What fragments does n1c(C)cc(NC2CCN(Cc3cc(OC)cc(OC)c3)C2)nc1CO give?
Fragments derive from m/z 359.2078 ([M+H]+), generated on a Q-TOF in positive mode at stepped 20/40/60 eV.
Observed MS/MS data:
77.039 77 C6H5+
91.055 130 C7H7+
108.058 27 C5H6N3+
121.066 111 C8H9O+
125.071 26 C6H9N2O+
140.082 30 C6H10N3O+
151.076 845 C9H11O2+
359.209 999 C19H27N4O3+
Collision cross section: 189.1
